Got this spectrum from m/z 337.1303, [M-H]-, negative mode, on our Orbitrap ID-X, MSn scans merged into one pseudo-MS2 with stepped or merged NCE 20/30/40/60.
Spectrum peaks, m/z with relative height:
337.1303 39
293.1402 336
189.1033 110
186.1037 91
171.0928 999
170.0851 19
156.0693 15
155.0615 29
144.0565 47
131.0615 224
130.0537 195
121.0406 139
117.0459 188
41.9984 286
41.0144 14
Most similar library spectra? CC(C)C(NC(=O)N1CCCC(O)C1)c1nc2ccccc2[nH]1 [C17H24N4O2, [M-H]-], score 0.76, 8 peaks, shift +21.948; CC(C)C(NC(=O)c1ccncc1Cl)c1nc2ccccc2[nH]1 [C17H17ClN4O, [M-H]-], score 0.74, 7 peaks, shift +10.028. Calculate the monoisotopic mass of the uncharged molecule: 338.1379. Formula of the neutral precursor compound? C18H18N4O3. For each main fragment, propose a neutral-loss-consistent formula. 293.1402 C17H17N4O-, 171.0928 C11H11N2-, 41.9984 CNO-. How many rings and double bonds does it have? 12. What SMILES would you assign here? CC(C)C(NC(=O)c1ccc(C(=O)O)cn1)c1nc2ccccc2[nH]1.
